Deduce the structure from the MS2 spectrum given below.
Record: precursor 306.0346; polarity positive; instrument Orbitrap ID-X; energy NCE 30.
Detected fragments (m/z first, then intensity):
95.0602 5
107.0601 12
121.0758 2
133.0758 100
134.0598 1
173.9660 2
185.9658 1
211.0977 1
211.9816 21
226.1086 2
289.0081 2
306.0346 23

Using [M+H]+, the arithmetic 306.0346 - 1.0073 gives 305.0273 Da for M.
Allowing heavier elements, C12H12BrN5 fits at -0.9 ppm (RDBE 9).
Consistent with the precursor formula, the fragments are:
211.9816 C7H7BrN3+, loss of C5H6N2
133.0758 C8H9N2+, loss of C4H4BrN3
107.0601 C6H7N2+, loss of C6H6BrN3
95.0602 C5H7N2+, loss of C7H6BrN3
Product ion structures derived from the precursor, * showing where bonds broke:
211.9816 *CC(C*)Nc1ncc(Br)cn1
133.0758 *C1CN(c2ccccn2)C1
95.0602 *N(*)c1ccccn1
Note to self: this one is Brc1cnc(NC2CN(c3ccccn3)C2)nc1, C12H12BrN5.
